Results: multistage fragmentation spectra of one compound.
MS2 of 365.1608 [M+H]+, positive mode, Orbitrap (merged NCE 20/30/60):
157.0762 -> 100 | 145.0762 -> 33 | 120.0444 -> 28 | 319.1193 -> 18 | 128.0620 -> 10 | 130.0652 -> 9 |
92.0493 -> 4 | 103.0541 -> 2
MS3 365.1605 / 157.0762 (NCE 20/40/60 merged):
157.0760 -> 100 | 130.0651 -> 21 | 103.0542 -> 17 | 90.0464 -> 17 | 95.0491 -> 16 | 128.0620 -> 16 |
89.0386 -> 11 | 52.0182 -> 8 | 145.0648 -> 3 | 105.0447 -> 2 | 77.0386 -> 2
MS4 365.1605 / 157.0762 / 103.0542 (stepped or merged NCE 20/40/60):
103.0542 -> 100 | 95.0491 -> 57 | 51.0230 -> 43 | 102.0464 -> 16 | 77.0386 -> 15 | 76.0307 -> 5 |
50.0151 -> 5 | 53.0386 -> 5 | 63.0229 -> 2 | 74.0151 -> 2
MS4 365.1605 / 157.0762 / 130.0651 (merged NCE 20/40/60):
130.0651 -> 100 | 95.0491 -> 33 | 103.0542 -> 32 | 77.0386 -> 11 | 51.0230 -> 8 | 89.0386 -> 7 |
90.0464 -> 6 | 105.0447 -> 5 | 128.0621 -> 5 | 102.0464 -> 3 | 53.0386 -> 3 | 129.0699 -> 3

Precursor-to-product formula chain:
C20H21N4O3+, minus C10H12N2O3 gives C10H9N2+, minus C2H2N2 gives C8H7+
C20H21N4O3+, minus C10H12N2O3 gives C10H9N2+, minus CHN gives C9H8N+
{"formula": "C20H20N4O3", "smiles": "C(NC(=O)Nc1ccc(C(=O)OCC)cc1)c1ccc(-n2cccn2)cc1"}
